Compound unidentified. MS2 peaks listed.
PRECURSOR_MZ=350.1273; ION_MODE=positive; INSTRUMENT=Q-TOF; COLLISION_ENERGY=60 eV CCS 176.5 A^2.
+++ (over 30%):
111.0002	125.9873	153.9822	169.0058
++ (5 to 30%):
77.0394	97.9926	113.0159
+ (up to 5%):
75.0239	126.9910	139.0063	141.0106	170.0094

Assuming [M+H]+, subtracting the adduct gives 350.1273 - 1.0073 = 349.1200 Da for the neutral.
Of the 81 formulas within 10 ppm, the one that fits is C17H20ClN3O3 (+2.0 ppm, RDBE 9).
Major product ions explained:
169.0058 C8H6ClO2+, loss of C9H15N3O
141.0106 C7H6ClO+, loss of C10H15N3O2
113.0159 C6H6Cl+, loss of C11H15N3O3
111.0002 C6H4Cl+, loss of C11H17N3O3
97.9926 C5H3Cl+, loss of C12H18N3O3
77.0394 C6H5+, loss of C11H16ClN3O3; phenyl
75.0239 C6H3+, loss of C11H18ClN3O3
The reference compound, COc1ccc(Cl)cc1C(=O)NC1CCC(Cc2nnc(C)o2)C1, has the formula C17H20ClN3O3.
